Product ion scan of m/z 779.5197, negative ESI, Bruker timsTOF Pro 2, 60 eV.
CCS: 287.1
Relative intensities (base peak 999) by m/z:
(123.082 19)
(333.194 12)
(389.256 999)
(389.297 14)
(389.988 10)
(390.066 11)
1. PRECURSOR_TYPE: [2M-H]-
2. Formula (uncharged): C21H34N4O3
3. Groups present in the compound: carboxylic acid; amide; tertiary amine; piperazine; pyrazole
4. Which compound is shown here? 4-(2-{4-[(1-tert-butyl-1H-pyrazol-4-yl)methyl]piperazin-1-yl}-2-oxoethyl)cyclohexane-1-carboxylic acid
5. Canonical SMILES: CC(C)(C)n1cc(CN2CCN(C(=O)CC3CCC(C(=O)O)CC3)CC2)cn1
